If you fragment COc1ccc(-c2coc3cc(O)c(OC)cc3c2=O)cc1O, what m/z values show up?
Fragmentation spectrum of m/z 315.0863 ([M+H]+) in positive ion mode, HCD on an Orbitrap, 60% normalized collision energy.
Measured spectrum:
134.0361; 35 C8H6O2+ / 167.0339; 52 / 201.0546; 34 / 212.0470; 43 / 229.0498; 43 / 240.0418; 57 C14H8O4+ / 243.0654; 100 C14H11O4+ / 299.0555; 50 C16H11O6+
